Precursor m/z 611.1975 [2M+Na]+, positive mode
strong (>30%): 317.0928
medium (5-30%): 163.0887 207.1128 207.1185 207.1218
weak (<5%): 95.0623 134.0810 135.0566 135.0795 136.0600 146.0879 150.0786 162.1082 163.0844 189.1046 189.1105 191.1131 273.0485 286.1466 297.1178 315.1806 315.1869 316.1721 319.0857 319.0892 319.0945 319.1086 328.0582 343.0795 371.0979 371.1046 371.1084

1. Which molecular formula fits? C14H18N2O3S
2. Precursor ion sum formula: C28H36N4NaO6S2+
3. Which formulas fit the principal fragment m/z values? 317.0928 C14H18N2NaO3S+
4. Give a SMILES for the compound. NS(=O)(=O)c1cccc(NC(=O)C23CCC(CC2)C3)c1
5. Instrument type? Bruker timsTOF Pro 2
6. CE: 60 eV
7. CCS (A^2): 242.1
